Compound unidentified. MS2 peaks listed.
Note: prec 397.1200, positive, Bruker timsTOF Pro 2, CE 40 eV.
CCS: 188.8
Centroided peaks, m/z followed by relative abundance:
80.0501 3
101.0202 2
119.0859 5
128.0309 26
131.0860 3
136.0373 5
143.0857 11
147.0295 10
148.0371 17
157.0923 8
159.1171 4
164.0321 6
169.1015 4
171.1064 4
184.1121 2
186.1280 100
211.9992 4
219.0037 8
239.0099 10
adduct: [M+H]+
formula: C19H19F3N2O2S
smiles: CCc1ccc(C2=CCN(S(=O)(=O)c3cccnc3C(F)(F)F)CC2)cc1
